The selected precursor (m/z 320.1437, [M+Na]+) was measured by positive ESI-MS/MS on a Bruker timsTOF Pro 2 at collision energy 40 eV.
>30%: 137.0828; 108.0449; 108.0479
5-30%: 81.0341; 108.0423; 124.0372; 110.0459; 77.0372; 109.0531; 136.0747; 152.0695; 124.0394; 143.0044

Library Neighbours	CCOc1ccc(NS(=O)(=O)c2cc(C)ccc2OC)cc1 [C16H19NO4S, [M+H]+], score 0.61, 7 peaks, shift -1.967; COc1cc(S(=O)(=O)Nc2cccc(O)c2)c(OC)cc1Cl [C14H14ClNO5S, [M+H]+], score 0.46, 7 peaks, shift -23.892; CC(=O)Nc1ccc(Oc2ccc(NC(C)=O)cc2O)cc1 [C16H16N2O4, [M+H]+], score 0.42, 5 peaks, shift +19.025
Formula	C16H21F2NO2
Smiles	COCCC1(CNC(=O)c2cc(F)ccc2F)CCCC1
Name	2,5-difluoro-N-{[1-(2-methoxyethyl)cyclopentyl]methyl}benzamide
